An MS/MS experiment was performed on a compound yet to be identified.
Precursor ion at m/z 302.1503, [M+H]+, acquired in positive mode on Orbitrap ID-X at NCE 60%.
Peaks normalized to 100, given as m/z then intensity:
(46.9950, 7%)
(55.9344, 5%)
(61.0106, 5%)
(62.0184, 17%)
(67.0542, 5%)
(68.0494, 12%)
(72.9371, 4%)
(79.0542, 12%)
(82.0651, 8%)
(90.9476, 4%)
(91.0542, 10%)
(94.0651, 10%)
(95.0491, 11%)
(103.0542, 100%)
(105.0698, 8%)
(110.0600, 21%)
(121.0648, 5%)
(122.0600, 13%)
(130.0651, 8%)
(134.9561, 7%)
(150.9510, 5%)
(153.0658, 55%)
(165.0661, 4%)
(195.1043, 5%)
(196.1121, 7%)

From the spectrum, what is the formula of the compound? C16H19N3O3
Which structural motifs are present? alcohol; tertiary amine; benzene ring; pyrrolidine; pyrimidine
Which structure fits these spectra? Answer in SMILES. c1(C(O)CN2CCC(c3cc(=O)[nH]c(=O)[nH]3)C2)ccccc1
